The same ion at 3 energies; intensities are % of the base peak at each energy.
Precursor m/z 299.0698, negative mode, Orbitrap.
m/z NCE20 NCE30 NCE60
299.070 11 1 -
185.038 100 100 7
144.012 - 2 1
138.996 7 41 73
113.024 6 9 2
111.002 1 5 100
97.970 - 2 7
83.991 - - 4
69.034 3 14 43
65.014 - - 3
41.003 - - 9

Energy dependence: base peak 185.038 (C7H9N2O2S-) at low CE -> 111.002 (C4H3N2S-) at high CE.
Adduct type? [M-H]-. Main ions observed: 185.038 C7H9N2O2S-, 111.002 C4H3N2S-, 69.034 C4H5O-. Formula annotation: C12H16N2O5S. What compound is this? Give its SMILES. CCOC(=O)c1sc(NC(=O)CCCC(=O)O)nc1C.
